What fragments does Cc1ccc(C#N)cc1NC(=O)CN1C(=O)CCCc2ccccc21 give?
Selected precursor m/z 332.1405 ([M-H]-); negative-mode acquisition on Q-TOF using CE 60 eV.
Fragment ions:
strong (>30%): 131.062 [C8H7N2-]
medium (5-30%): 116.051 [C8H6N-] 118.066 [C8H8N-] 130.054 [C8H6N2-] 132.046 [C8H6NO-] 160.077 [C10H10NO-]
weak (<5%): 130.068 [C9H8N-] 142.065 [C10H8N-] 144.046 [C9H6NO-] 157.039 [C9H5N2O-]
